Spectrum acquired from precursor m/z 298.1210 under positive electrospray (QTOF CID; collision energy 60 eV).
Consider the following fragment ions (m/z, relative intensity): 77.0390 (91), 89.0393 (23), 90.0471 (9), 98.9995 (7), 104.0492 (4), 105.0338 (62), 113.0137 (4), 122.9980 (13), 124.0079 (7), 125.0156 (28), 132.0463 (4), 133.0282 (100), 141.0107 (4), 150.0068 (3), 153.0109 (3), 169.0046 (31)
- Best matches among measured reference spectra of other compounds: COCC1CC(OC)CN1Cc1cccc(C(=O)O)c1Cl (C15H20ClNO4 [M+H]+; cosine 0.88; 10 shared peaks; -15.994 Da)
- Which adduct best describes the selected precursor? [M+H]+
- Which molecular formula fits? C15H20ClNO3
- Fragment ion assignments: 169.0046 C8H6ClO2+, 133.0282 C8H5O2+, 125.0156 C7H6Cl+, 124.0079 C7H5Cl+, 105.0338 C7H5O+, 90.0471 C7H6+, 89.0393 C7H5+, 77.0390 C6H5+
- Substructure-indicative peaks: 125.0156 = chlorobenzyl; 105.0338 = benzoyl; 77.0390 = phenyl
- Structure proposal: CCOC(=O)c1cc(CNC(=O)C(C)(C)C)ccc1Cl
